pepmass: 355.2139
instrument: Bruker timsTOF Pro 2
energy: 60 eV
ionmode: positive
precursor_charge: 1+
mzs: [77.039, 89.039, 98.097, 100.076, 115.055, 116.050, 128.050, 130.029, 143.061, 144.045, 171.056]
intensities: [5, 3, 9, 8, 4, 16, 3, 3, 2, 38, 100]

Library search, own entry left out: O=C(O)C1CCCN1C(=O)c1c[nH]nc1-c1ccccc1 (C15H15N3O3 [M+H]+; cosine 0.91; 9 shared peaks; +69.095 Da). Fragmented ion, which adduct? [M+H]+. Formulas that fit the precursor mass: C15H29F3N4S (+0.3 ppm), C20H26N4O2 (+3.0 ppm), C15H32FN2O4P (-4.9 ppm); 38 CHNOPSFCl formulas within 10 ppm. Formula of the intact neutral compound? C20H26N4O2. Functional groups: amide, tertiary amine, benzene ring, piperidine, morpholine, pyrazole. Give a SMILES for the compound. O=C(c1c[nH]nc1-c1ccccc1)N1CCCC(CN2CCOCC2)C1. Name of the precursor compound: 4-{[1-(3-phenyl-1H-pyrazole-4-carbonyl)piperidin-3-yl]methyl}morpholine.
